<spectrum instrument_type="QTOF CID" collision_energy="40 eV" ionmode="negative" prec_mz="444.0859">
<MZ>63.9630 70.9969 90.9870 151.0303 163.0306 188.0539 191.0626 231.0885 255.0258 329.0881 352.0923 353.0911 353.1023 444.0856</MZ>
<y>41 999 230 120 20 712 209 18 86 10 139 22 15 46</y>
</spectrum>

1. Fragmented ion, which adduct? [M-H]-
2. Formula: C21H20FN3O3S2
3. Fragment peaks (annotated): 352.0923 C19H15FN3OS-, 191.0626 C10H8FN2O-, 188.0539 C11H10NS-, 90.9870 C2H3O2S-, 63.9630 O2S-
4. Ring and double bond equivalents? 13
5. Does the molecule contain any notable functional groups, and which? amide, aniline nitrogen, sulfonamide, benzene ring, thiazole, aryl fluoride
6. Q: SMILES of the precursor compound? c1(C)nc(Cc2ccccc2)sc1C(=O)Nc1ccc(F)c(N2CCCS2(=O)=O)c1
7. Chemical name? 2-benzyl-N-[3-(1,1-dioxo-1lambda6,2-thiazolidin-2-yl)-4-fluorophenyl]-4-methyl-1,3-thiazole-5-carboxamide
